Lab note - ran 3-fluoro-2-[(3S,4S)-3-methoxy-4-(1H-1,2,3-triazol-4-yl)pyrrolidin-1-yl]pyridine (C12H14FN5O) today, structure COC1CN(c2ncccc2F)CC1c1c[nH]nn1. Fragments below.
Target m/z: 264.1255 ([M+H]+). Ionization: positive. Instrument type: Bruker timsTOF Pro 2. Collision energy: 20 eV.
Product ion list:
|| m/z || intensity ||
|| 80.0494 || 8 ||
|| 112.0761 || 12 ||
|| 163.0669 || 44 ||
|| 175.0668 || 11 ||
|| 178.0789 || 7 ||
|| 204.0937 || 11 ||
|| 232.1001 || 42 ||
|| 264.1257 || 100 ||
CCS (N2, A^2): 154.8
